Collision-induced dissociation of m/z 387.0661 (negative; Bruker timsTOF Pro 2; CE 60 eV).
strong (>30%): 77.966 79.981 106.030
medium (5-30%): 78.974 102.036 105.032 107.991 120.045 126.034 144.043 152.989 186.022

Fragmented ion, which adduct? [M-H]-. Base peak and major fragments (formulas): 152.989 C6H3NO2S-; 79.981 H2NO2S-; 77.966 NO2S-. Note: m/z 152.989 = C6H3NO2S-. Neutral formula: C18H16N2O6S. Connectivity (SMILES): COc1ccc(C(=O)OCc2ncc(-c3ccccc3)o2)cc1S(N)(=O)=O.
